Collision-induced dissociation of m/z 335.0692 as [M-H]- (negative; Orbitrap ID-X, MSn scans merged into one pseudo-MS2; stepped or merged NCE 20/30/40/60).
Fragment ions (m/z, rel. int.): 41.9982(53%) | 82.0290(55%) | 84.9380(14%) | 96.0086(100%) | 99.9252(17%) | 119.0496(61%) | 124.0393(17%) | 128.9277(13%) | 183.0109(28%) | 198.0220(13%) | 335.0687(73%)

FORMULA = C15H16N2O5S
FRAGMENTS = 183.0109 C8H7O3S-; 119.0496 C8H7O-; 96.0086 C4H2NO2-; 82.0290 C4H4NO-; 41.9982 CNO-
DIAGNOSTIC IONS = 41.9982 = cyanate
SMILES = CC(=O)c1cccc(S(=O)(=O)N2CC(N3C(=O)CCC3=O)C2)c1
